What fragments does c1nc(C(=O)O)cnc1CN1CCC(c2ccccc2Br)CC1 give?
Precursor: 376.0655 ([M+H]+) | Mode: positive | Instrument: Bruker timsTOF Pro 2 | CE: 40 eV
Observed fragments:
strong (>30%): 252.0386
medium (5-30%): 332.0768 330.0594
weak (<5%): 130.0787 129.0721 93.0456 160.1127
